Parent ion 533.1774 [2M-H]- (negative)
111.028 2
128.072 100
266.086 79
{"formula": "C13H17NO3S", "groups": "carboxylic acid, amide, pyrrolidine, thiophene", "name": "3-methyl-1-[2-(5-methylthiophen-2-yl)acetyl]pyrrolidine-3-carboxylic acid", "smiles": "Cc1ccc(CC(=O)N2CCC(C)(C(=O)O)C2)s1", "instrument": "Bruker timsTOF Pro 2", "collision_energy": "40 eV", "ccs": "225.3"}
